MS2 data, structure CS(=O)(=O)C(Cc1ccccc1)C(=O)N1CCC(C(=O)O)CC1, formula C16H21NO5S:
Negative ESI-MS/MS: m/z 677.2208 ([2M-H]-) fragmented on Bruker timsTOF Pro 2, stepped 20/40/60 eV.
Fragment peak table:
[78.9866, 2] CH3O2S-
[128.0717, 29] C6H10NO2-
[258.1158, 5]
[338.1078, 100] C16H20NO5S-
Ion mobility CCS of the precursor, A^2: 254.8
